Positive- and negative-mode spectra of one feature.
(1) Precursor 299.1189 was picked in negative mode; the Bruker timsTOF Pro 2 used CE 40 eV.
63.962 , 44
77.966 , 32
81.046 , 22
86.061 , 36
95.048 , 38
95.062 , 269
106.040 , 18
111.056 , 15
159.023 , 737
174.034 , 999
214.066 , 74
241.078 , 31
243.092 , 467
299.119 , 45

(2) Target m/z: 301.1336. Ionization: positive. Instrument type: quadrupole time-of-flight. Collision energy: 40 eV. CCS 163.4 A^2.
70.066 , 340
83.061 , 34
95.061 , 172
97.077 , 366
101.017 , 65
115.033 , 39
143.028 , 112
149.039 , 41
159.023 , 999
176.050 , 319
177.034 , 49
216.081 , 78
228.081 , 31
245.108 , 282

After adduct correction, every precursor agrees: 300.1262 from 299.1189 as [M-H]-; 300.1263 from 301.1336 as [M+H]+.
1. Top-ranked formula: C12H20N4O3S
2. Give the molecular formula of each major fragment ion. from the [M+H]+ precursor, 245.108 C9H17N4O2S+; 176.050 C5H10N3O2S+; 159.023 C5H7N2O2S+; 97.077 C5H9N2+; 70.066 C4H8N+
3. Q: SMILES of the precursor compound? CCC(=O)N1CCC(NS(=O)(=O)c2cn(C)c(C)n2)C1
